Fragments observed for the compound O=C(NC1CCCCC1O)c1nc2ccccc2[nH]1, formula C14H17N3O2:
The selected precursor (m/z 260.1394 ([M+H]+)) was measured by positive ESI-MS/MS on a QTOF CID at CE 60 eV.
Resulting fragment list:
+++ >30%: 90.034	117.045 [C7H5N2+]	119.061 [C7H7N2+]	145.040 [C8H5N2O+] | ++ 5-30%: 77.039 [C6H5+]	79.055 [C6H7+]	81.070 [C6H9+]	92.050 [C6H6N+]	98.097 [C6H12N+] | + <5%: 131.061	144.056 [C8H6N3+]
Collision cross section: 160.2
